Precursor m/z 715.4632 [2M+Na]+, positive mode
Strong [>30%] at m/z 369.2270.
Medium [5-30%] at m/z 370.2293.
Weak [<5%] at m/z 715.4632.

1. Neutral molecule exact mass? 346.2369
2. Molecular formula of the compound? C19H30N4O2
3. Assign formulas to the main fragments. 369.2270 C19H30N4NaO2+
4. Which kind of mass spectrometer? Bruker timsTOF Pro 2
5. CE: 20/40/60 eV combined
6. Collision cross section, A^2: 275.7
